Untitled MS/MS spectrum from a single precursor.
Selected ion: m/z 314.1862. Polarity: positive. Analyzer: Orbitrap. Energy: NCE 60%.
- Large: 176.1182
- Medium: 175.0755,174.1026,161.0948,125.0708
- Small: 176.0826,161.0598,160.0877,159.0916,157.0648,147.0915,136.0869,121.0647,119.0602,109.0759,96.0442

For [M+H]+ the neutral molecule weighs 314.1862 - 1.0073 = 313.1789.
We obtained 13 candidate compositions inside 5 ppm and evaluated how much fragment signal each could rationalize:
C18H23N3O2 -0.3 ppm, 99%
C9H25FN7O2P -0.7 ppm, 82%
C11H23N9S -2.5 ppm, 84%
C15H24FN3O3 -4.0 ppm, 86%
C11H20FN9O +4.6 ppm, 92%
m/z 175.0755 unexplained by C11H20FN9O; explained by C18H23N3O2 as C11H11O2+.
C18H23N3O2 (-0.3 ppm, RDBE 9) gives the best fit to the product ions.
Going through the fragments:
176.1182 C10H14N3+, loss of C8H10O2
175.0755 C11H11O2+, loss of C7H13N3
174.1026 C10H12N3+, loss of C8H12O2
161.0948 C9H11N3+, loss of C9H13O2
159.0916 C10H11N2+, loss of C8H13NO2
147.0915 C9H11N2+, loss of C9H13NO2
121.0647 C8H9O+, loss of C10H15N3O
119.0602 C7H7N2+, loss of C11H17NO2
Which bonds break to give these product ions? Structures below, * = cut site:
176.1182 *C1CCCN1c1nc(C)cc(C)n1
175.0755 *CCC(*)c1ccc(OC)cc1OC
174.1026 *C1CCCN1c1nc(C)cc(C)n1
Candidate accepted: COc1ccc(C2CCCN2c2nc(C)cc(C)n2)c(OC)c1, C18H23N3O2.
